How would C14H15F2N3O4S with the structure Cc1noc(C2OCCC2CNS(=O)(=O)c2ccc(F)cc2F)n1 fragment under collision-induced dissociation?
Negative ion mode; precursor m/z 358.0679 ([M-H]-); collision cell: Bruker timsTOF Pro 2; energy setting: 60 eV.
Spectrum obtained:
77.966 ... 63 NO2S-
93.015 ... 100 C6H2F-
95.031 ... 62
104.014 ... 14 C6H2NO-
108.026 ... 38
113.021 ... 97 C6H3F2-
171.988 ... 54
191.994 ... 12 C6H4F2NO2S-
CCS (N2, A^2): 175.7
